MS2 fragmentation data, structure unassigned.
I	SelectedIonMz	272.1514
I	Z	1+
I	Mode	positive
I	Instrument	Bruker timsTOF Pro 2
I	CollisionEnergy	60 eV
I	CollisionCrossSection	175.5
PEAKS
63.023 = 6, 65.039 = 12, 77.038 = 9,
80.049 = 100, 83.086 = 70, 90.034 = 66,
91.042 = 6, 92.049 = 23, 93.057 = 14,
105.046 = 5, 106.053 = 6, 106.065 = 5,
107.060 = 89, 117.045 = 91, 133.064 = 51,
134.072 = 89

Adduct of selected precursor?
[M+H]+
From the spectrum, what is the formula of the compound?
C14H17N5O
Proposed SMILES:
c1ccc(NC(=O)C2CCCCC2)cc1-n1cnnn1
Any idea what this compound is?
N-[3-(1H-1,2,3,4-tetrazol-1-yl)phenyl]cyclohexanecarboxamide
